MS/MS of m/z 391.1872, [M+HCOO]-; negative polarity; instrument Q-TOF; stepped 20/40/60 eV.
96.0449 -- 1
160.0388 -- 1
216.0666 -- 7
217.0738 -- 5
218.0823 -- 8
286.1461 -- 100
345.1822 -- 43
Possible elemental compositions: C19H26N2O4 (-0.8 ppm), C11H28ClFN6O3 (-1.6 ppm), C17H31FN2S2 (-6.6 ppm), C19H27ClN4 (-9.9 ppm); 39 CHNOPSFCl formulas within 10 ppm
Molecular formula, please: C19H26N2O4
Assign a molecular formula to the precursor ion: C20H27N2O6-
Which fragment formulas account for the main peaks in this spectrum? 345.1822 C19H25N2O4-; 286.1461 C17H20NO3-; 218.0823 C12H12NO3-; 216.0666 C12H10NO3-
Neutral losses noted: CH2O2 (formic acid from the adduct) to 345.1822
Double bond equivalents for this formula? 8
Proposed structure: NC(=O)CC1(O)CCCN(C(=O)c2cccc(OC3CCCC3)c2)C1
Name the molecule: 2-{1-[3-(cyclopentyloxy)benzoyl]-3-hydroxypiperidin-3-yl}acetamide
